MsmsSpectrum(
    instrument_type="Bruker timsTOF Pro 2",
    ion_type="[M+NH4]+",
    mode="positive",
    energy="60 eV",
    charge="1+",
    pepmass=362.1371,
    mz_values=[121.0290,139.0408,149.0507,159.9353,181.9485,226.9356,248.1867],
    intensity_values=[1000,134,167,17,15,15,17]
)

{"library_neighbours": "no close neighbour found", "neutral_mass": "344.1042", "candidate_formulas": "C17H25ClOS2 (-0.8 ppm), C14H20N2O6S (-2.7 ppm), C12H17ClN6O4 (+9.6 ppm); 91 CHNOPSFCl formulas within 10 ppm", "formula": "C14H20N2O6S", "fragments": "149.0507 C5H11NO2S+; 121.0290 C7H5O2+", "rdbe": "6", "smiles": "C1CC(C(=O)N(C)Cc2cc(C(=O)O)c(C)o2)N(S(C)(=O)=O)C1"}
